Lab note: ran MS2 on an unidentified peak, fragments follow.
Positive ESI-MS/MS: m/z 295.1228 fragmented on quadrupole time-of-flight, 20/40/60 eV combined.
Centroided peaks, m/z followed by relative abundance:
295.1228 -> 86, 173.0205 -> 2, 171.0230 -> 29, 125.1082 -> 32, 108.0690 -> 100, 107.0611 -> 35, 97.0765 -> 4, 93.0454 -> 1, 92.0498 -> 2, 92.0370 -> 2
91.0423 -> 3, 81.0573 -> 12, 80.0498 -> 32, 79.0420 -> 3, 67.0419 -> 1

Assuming [M+H]+, subtracting the adduct gives 295.1228 - 1.0073 = 294.1155 Da for the neutral.
formula_candidates=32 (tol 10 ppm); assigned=C13H18N4O2S; error=+1.6 ppm; rdbe=7
How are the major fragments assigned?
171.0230 C6H7N2O2S+, loss of C7H12N2
125.1082 C7H13N2+, loss of C6H6N2O2S
108.0690 C6H8N2+, loss of C7H11N2O2S
107.0611 C6H7N2+, loss of C7H12N2O2S
80.0498 C5H6N+, loss of C8H13N3O2S
Interpreted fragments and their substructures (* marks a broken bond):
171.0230 *S(=O)(=O)Nc1cccnc1C
125.1082 *c1c(C)nn(CC)c1C
108.0690 *Nc1cccnc1C
107.0611 *Nc1cccnc1C
Annotation: CCn1nc(C)c(S(=O)(=O)Nc2cccnc2C)c1C, C13H18N4O2S
